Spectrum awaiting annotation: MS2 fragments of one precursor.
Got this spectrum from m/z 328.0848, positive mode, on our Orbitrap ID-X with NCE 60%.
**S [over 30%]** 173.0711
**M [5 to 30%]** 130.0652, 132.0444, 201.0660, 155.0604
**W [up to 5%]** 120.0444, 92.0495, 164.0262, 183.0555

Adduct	[M+H]+
Formula	C17H14ClN3O2
Smiles	O=C(CCc1nc(=O)c2ccccc2[nH]1)Nc1cccc(Cl)c1
